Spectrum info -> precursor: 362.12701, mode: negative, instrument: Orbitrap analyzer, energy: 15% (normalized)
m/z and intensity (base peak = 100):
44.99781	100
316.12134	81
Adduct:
[M+HCOO]-
Molecular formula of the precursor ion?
C16H17FN5O4-
Fragment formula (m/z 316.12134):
C15H15FN5O2-
What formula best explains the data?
C15H16FN5O2
Compute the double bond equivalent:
10
Annotated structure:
CC(=O)Nc1cnn(C2CCN(C(=O)c3ccncc3F)C2)c1
